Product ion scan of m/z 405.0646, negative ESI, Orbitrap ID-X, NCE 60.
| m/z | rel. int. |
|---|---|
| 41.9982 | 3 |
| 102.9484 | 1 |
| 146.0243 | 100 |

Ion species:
[M-H]-
Anyone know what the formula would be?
C22H15ClN2O4
Enter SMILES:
N1(Cc2cc(Cl)ccc2NC(=O)c2ccccc2O)C(=O)c2ccccc2C1=O
What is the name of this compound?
CPPHA
